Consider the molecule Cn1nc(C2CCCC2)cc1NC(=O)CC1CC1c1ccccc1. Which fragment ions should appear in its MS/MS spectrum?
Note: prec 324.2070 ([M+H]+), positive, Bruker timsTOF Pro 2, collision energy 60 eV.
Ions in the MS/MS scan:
69.0703(4) 71.0610(2) 81.0453(14) 83.0483(7) 91.0546(49) 96.0562(8) 98.0716(100) 103.0549(3) 110.0717(4) 115.0545(11) 116.0623(13) 124.0508(61) 128.0624(3) 129.0703(6) 131.0860(9) 136.0511(4) 164.1182(4) 166.1343(20) 192.1135(8)
CCS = 184.7
